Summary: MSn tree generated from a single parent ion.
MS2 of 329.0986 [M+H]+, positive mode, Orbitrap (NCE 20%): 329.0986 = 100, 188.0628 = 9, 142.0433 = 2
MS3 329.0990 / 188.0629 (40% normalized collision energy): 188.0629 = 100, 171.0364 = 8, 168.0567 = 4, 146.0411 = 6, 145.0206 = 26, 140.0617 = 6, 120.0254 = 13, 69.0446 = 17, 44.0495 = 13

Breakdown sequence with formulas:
C12H15F2N6OS+, minus C5H7N3S gives C7H8F2N3O+
{"formula": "C12H14F2N6OS", "name": "6-(difluoromethyl)-2-[4-(3-methyl-1,2,4-thiadiazol-5-yl)piperazin-1-yl]-3,4-dihydropyrimidin-4-one", "smiles": "Cc1nsc(N2CCN(c3nc(C(F)F)cc(=O)[nH]3)CC2)n1"}
